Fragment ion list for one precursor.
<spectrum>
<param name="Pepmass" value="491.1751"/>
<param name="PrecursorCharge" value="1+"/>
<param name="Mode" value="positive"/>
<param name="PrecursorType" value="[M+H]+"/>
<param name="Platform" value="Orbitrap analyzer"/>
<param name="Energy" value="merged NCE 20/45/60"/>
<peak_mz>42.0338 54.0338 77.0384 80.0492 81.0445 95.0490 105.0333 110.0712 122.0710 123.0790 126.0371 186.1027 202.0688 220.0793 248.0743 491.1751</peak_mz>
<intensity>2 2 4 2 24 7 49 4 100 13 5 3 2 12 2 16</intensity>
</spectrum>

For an [M+H]+ ion, the uncharged species has mass 491.1751 - 1.0073 = 490.1678 Da.
For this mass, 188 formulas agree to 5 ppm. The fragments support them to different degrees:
C18H28ClFN8O3S +0.1 ppm, 100%
C17H28FN8O4PS +0.5 ppm, 100%
C19H26N10O2S2 -0.7 ppm, 100%
C26H26N4O4S +0.7 ppm, 100%
C19H32ClN6O3PS -0.9 ppm, 100%
Fragment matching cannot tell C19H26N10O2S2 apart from C26H26N4O4S; the correct formula is C26H26N4O4S (+0.7 ppm, RDBE 16).
Fragment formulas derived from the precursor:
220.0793 C12H14NOS+, loss of C14H13N3O3
123.0790 C6H9N3+, loss of C20H18NO4S
122.0710 C6H8N3+, loss of C20H19NO4S
110.0712 C5H8N3+, loss of C21H19NO4S
105.0333 C7H5O+, loss of C19H22N4O3S; benzoyl
95.0490 C6H7O+, loss of C20H20N4O3S
77.0384 C6H5+, loss of C20H22N4O4S; phenyl
Which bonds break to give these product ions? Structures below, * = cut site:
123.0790 *Cc1cnc(C)nc1N
122.0710 *Cc1cnc(C)nc1N
110.0712 *c1cnc(C)nc1N
Thus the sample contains Bentiamine (C26H26N4O4S), drawn as C(COC(=O)c1ccccc1)C(SC(=O)c1ccccc1)=C(C)N(C=O)Cc1cnc(C)nc1N.
Stereoisomers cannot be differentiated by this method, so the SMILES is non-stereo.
